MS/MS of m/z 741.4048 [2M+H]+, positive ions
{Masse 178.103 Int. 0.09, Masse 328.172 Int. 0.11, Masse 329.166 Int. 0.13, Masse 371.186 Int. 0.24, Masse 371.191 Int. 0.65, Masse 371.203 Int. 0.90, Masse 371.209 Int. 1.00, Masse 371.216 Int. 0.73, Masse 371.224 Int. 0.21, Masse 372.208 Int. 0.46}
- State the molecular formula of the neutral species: C20H26N4O3
- Determine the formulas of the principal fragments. 371.209 C20H27N4O3+
- Which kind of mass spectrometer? Bruker timsTOF Pro 2
- Energy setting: 20/40/60 eV combined
- Collision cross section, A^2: 278.5
